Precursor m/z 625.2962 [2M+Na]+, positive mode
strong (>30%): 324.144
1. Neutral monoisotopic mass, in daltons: 301.1539
2. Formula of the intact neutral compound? C15H19N5O2
3. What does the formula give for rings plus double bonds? 9
4. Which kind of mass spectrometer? Bruker timsTOF Pro 2
5. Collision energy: 20 eV
6. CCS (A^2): 237.5
